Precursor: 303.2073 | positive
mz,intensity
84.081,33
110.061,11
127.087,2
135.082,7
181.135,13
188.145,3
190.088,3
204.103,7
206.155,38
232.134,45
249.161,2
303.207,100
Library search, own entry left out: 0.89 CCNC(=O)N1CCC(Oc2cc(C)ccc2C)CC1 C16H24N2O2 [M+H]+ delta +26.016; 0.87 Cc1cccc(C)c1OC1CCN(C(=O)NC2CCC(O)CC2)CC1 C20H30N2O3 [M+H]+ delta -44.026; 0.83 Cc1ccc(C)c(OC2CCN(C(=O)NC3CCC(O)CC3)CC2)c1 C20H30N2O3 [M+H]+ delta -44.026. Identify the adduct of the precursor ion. [M+H]+. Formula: C18H26N2O2. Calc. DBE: 7. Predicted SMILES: Cc1ccc(C)c(OC2CCN(C(=O)NCC3CC3)CC2)c1. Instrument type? Bruker timsTOF Pro 2. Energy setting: 20 eV. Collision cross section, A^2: 181.8.
